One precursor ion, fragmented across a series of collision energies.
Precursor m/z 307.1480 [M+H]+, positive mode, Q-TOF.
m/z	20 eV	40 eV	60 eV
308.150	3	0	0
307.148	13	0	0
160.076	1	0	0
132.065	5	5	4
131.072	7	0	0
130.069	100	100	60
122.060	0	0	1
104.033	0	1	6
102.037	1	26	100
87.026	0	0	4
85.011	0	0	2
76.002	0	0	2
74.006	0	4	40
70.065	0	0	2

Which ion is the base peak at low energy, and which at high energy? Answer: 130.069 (C6H12NS+) and 102.037 (C4H8NS+), respectively.
fragments: 130.069 C6H12NS+, 102.037 C4H8NS+, 74.006 C2H4NS+
formula: C16H22N2O2S
smiles: CC(C(=O)N1CCCc2cccc(O)c21)N1CCSCC1
